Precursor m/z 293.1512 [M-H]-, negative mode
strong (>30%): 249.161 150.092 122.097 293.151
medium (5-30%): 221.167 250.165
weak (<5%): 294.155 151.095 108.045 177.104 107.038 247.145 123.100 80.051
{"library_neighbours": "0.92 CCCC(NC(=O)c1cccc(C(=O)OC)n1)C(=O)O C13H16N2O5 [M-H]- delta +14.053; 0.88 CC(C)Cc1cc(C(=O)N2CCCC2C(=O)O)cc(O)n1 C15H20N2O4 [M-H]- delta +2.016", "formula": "C15H22N2O4", "fragments": "249.161 C14H21N2O2-; 221.167 C13H21N2O-; 150.092 C9H12NO-; 122.097 C8H12N-", "neutral_losses": "CO2 (carbon dioxide) to 249.161", "smiles": "CC(C)Cc1cc(C(=O)NC(C(=O)O)C(C)C)cc(O)n1", "name": "(2R)-2-{[2-hydroxy-6-(2-methylpropyl)pyridin-4-yl]formamido}-3-methylbutanoic acid", "instrument": "Bruker timsTOF Pro 2", "collision_energy": "stepped 20/40/60 eV", "ccs": "180.3"}
